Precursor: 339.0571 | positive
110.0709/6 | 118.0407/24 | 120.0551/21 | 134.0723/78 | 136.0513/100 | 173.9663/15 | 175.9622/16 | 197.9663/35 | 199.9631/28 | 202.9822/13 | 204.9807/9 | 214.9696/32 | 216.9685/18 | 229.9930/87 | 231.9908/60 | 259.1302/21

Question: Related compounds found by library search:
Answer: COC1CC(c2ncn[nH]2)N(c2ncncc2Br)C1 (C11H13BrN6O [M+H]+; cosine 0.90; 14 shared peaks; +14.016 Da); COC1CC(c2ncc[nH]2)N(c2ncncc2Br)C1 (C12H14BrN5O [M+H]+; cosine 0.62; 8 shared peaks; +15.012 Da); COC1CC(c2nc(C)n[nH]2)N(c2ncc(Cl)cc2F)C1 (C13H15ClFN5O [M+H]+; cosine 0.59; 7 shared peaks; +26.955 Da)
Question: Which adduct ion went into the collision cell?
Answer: [M+H]+
Question: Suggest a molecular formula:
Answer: C12H15BrN6O
Question: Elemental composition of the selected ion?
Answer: C12H16BrN6O+
Question: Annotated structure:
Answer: COC1CC(c2nc(C)n[nH]2)N(c2ncncc2Br)C1
Question: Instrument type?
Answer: Bruker timsTOF Pro 2
Question: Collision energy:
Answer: 40 eV
Question: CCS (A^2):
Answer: 165.5
